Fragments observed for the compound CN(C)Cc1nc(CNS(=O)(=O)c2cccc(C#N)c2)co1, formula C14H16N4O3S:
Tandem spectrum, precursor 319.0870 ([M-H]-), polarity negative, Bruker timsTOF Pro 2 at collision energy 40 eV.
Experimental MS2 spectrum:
m/z 102.0351 (1000) [C7H4N-] | 117.0458 (76) | 118.0298 (52) | 125.0718 (48) [C6H9N2O-] | 165.9968 (388) [C7H4NO2S-] | 181.0076 (89) [C7H5N2O2S-].
